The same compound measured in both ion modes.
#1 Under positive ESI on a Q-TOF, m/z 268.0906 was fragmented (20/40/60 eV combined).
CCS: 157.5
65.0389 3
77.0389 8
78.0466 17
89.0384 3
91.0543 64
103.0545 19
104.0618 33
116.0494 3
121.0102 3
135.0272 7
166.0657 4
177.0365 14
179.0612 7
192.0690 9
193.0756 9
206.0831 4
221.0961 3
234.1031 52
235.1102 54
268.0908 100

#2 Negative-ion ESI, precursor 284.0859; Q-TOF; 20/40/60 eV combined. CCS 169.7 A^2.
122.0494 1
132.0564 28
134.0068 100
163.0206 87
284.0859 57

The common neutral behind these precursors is 285.0939 from 268.0906 as [M+H-H2O]+, 285.0932 from 284.0859 as [M-H]-.
{"formula": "C15H15N3OS", "fragments": "from the [M-H]- precursor, 134.0068 C7H4NS-; 132.0564 C7H6N3-", "smiles": "Cc1nnc(SCc2ccc(CO)cc2)c(C#N)c1C"}
